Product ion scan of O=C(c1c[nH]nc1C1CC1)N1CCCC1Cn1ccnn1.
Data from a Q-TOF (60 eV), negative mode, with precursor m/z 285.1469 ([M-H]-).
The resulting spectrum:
M/Z|Intensity
68.026|100.0
80.051|2.2
90.011|3.0
106.053|2.6
107.061|21.9
119.026|8.0
132.058|5.4
133.041|33.6
146.036|6.4
147.044|5.1
148.049|5.1
158.070|2.5
159.056|3.2
174.067|4.2
176.082|3.4
186.066|6.1
188.082|5.4
216.113|12.1
